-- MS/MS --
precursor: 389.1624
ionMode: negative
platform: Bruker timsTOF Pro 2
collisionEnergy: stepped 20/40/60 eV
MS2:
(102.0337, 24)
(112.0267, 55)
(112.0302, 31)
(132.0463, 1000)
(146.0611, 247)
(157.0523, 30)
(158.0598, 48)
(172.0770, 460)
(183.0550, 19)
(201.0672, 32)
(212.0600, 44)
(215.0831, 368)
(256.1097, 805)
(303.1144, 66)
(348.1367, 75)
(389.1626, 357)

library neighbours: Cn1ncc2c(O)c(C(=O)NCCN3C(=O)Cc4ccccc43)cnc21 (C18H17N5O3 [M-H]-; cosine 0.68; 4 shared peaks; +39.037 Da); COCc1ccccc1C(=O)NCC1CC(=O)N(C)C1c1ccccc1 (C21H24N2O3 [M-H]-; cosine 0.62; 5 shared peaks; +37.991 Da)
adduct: [M-H]-
formula: C22H22N4O3
precursor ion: C22H21N4O3-
fragments: 256.1097 C14H14N3O2-, 215.0831 C12H11N2O2-, 172.0770 C11H10NO-, 146.0611 C9H8NO-, 132.0463 C8H6NO-
smiles: Cc1noc(C(C)NC(=O)C(Cc2ccccc2)N2Cc3ccccc3C2=O)n1
